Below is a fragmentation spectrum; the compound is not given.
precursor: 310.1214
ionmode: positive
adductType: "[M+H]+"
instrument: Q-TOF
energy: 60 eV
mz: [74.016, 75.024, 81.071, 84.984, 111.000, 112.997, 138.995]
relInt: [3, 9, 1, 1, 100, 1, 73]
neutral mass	309.1132
precursor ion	C16H21ClNO3+
fragments	138.995 C7H4ClO+; 111.000 C6H4Cl+; 75.024 C6H3+
formula	C16H20ClNO3
rdbe	7
groups	ester, amide, benzene ring, aryl chloride
smiles	CCOC(=O)C1(NC(=O)c2ccccc2Cl)CCCCC1
name	ethyl 1-(2-chlorobenzamido)cyclohexane-1-carboxylate
